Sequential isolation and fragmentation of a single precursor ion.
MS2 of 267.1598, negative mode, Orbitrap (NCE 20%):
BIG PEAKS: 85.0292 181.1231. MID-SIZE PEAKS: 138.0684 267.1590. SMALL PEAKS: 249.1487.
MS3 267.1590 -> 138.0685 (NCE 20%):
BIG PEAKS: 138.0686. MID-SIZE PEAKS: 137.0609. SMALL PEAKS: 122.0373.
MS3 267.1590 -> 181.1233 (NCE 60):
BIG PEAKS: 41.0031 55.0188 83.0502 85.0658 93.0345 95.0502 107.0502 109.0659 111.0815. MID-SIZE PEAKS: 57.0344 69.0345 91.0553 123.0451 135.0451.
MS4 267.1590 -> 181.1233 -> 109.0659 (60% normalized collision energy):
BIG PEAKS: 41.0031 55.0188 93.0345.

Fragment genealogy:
C15H23O4- -(C7H13O2)-> C8H10O2-
C15H23O4- -(C4H6O2)-> C11H17O2- -(C4H8O)-> C7H9O-
Q: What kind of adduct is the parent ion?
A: [M-H]-
Q: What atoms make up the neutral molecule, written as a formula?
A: C15H24O4
Q: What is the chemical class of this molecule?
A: Monoterpenoids
Q: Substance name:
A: Acoric acid
Q: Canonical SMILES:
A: CC(C)C(=O)C1(C(C)CC(=O)O)CCC(C)C(=O)C1
